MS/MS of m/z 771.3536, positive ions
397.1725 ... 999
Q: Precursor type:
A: [2M+Na]+
Q: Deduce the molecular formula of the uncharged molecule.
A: C18H25F3N2O3
Q: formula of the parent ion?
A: C36H50F6N4NaO6+
Q: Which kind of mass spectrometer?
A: Bruker timsTOF Pro 2
Q: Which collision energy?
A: 20 eV
Q: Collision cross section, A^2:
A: 265.9
